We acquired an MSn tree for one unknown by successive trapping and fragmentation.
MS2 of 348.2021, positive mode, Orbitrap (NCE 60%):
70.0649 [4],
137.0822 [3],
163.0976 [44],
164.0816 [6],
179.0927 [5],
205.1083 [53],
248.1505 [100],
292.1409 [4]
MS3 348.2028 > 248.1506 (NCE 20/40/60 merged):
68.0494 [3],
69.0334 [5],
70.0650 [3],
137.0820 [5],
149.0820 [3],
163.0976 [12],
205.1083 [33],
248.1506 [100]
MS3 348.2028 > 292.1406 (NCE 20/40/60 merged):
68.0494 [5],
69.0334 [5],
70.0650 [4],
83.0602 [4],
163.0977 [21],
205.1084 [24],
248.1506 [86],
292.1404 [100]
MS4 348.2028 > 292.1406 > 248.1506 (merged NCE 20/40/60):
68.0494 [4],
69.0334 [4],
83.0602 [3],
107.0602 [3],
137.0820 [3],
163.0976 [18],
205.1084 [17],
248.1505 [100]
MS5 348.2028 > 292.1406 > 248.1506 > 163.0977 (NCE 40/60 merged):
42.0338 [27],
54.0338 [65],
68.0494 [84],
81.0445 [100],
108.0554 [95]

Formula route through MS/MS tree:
C17H26N5O3+ -(C5H8O2)-> C12H18N5O+
C17H26N5O3+ -(C4H8)-> C13H18N5O3+ -(CO2)-> C12H18N5O+ -(C4H7NO)-> C8H11N4+
So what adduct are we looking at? [M+H]+
Anyone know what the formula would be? C17H25N5O3
In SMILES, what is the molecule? O=C1CCCN1c1cncc(N2CCN(C(=O)OC(C)(C)C)CC2)n1
